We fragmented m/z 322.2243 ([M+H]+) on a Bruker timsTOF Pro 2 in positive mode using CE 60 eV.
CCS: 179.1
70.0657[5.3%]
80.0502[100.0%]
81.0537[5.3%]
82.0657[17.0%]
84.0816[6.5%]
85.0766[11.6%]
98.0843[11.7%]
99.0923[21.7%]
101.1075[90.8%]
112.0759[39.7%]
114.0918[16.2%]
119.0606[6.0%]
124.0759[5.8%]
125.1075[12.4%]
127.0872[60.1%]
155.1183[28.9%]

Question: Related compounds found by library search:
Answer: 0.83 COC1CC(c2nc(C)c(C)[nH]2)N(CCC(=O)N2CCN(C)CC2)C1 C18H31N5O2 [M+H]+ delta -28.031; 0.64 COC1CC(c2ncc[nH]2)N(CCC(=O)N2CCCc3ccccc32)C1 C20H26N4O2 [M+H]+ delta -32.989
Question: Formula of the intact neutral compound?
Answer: C16H27N5O2
Question: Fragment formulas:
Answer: 155.1183 C8H15N2O+; 127.0872 C6H11N2O+; 112.0759 C6H10NO+; 101.1075 C5H13N2+; 80.0502 C5H6N+
Question: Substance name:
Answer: 3-[(4R)-2-(1H-imidazol-2-yl)-4-methoxypyrrolidin-1-yl]-1-(4-methylpiperazin-1-yl)propan-1-one
Question: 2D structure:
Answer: COC1CC(c2ncc[nH]2)N(CCC(=O)N2CCN(C)CC2)C1
